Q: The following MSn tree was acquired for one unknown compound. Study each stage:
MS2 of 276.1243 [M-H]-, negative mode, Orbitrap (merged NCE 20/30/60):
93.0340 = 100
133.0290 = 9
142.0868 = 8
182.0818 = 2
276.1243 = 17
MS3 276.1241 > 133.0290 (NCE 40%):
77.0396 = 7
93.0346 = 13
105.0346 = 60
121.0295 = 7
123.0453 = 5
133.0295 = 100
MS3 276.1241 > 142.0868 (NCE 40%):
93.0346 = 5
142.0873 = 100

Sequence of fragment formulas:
C15H18NO4- -(C7H13NO2)-> C8H5O2-
C15H18NO4- -(C8H6O2)-> C7H12NO2-
Formula	C15H19NO4
Smiles	CC1CCCN(C(=O)COc2ccccc2)C1C(=O)O
